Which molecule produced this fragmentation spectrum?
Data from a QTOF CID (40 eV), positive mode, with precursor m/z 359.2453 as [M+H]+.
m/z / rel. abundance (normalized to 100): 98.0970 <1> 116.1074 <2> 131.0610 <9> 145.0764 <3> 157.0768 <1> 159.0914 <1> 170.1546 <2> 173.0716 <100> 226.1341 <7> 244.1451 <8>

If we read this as [M+H]+, the neutral should be 359.2453 - 1.0073 = 358.2380 Da.
A 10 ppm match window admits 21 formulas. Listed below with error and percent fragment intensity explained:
C11H32FN8O2P +2.9 ppm, 16%
C20H30N4O2 +3.2 ppm, 100%
C15H31ClN8 +5.6 ppm, 84%
C15H28F2N8 -6.9 ppm, 79%
C17H31F5N2 -7.6 ppm, 81%
Assigned: C20H30N4O2; ppm error +3.2; rings + double bonds 8.
Here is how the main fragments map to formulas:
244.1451 C14H18N3O+, loss of C6H13NO
226.1341 C14H16N3+, loss of C6H15NO2
173.0716 C10H9N2O+, loss of C10H22N2O
131.0610 C8H7N2+, loss of C12H24N2O2
Annotation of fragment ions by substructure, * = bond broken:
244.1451 *C(C)(C)CNC(=O)CCc1nc2ccccc2[nH]1
173.0716 *C(=O)CCc1nc2ccccc2[nH]1
131.0610 *Cc1nc2ccccc2[nH]1
Identified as CC1CN(C(C)(C)CNC(=O)CCc2nc3ccccc3[nH]2)CC(C)O1 (molecular formula C20H30N4O2).
